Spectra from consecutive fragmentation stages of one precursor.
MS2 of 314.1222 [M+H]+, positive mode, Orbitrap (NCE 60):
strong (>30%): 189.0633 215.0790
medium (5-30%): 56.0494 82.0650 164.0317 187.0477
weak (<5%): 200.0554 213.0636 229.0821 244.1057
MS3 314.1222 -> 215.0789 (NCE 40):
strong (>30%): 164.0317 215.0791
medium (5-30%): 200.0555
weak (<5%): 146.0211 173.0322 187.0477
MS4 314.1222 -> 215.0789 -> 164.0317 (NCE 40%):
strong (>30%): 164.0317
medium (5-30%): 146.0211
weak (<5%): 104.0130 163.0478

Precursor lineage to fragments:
C13H15F3N5O+ -(C3H5N3O)-> C10H10F3N2+ -(CH6FN)-> C9H4F2N+
- What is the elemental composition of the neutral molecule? C13H14F3N5O
- Structure, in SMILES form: FC(F)(F)c1ccc(N2CCN(Cc3nnco3)CC2)nc1
